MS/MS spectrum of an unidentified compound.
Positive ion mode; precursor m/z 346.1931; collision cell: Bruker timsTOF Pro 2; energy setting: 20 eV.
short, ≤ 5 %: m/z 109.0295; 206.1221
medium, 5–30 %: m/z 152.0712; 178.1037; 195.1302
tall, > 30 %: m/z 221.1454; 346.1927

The [M+H]+ assignment implies a neutral mass of 346.1931 - 1.0073 = 345.1858 Da.
Elemental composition C19H24FN3O2 (+1.6 ppm, RDBE 9), picked from 39 formulas within 10 ppm.
Diagnostic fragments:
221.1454 C13H18FN2+, loss of C6H7NO2
195.1302 C11H16FN2+, loss of C8H9NO2
178.1037 C11H13FN+, loss of C8H12N2O2
152.0712 C8H10NO2+, loss of C11H15FN2
109.0295 C6H5O2+, loss of C13H20FN3
Bond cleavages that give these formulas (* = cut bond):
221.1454 *C(C)c1cc(F)ccc1N1CCN(C)CC1
195.1302 *c1cc(F)ccc1N1CCN(C)CC1
152.0712 *C(C)NC(=O)c1occc1C
109.0295 *C(=O)c1occc1C
Answer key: N-{1-[5-fluoro-2-(4-methylpiperazin-1-yl)phenyl]ethyl}-3-methylfuran-2-carboxamide (C19H24FN3O2); SMILES c1(C(=O)NC(C)c2cc(F)ccc2N2CCN(C)CC2)occc1C
